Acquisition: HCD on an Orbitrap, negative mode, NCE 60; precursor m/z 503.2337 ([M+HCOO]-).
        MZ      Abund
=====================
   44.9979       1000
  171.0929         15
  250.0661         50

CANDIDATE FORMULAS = C24H34N4O3S (+0.7 ppm), C26H35ClF4 (-1.8 ppm), C11H30F4N10O5 (+4.0 ppm), C16H33ClF2N8O3 (+5.0 ppm); 75 CHNOPSFCl formulas within 5 ppm
FORMULA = C24H34N4O3S
SMILES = Cc1nn(-c2ccccc2)c(C)c1S(=O)(=O)N1CCC(C(=O)NC2CCCCCC2)CC1
